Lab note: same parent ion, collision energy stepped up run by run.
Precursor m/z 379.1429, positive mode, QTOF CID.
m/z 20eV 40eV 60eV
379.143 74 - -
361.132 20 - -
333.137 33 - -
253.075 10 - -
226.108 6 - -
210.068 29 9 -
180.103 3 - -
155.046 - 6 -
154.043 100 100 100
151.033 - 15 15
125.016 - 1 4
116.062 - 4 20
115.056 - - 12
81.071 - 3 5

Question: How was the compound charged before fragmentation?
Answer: [M+H]+
Question: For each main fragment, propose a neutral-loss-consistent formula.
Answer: 361.132 C19H22ClN2O3+; 333.137 C18H22ClN2O2+; 253.075 C12H14ClN2O2+; 210.068 C11H13ClNO+; 154.043 C8H9ClN+; 116.062 C9H8+; 115.056 C9H7+
Question: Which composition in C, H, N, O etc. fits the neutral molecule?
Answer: C19H23ClN2O4
Question: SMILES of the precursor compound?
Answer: CN1C(=O)CC(C(=O)NC2CCC(C(=O)O)CC2)C1c1cccc(Cl)c1
